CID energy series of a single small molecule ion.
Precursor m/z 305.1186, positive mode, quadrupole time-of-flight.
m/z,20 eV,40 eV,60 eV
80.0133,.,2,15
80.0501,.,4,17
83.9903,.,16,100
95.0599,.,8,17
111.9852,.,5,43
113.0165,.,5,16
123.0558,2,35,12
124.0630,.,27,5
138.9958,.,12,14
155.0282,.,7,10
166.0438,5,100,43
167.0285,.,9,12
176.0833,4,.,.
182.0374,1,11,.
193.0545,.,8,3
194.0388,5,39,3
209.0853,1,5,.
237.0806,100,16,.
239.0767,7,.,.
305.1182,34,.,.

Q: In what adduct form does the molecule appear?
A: [M+H]+
Q: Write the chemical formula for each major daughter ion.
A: 237.0806 C10H13N4OS+; 194.0388 C8H8N3OS+; 182.0374 C7H8N3OS+; 166.0438 C7H8N3S+; 95.0599 C5H7N2+; 80.0501 C5H6N+
Q: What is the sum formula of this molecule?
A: C13H16N6OS
Q: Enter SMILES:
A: CCc1nn2c(=O)cc(CNCCn3cccn3)nc2s1
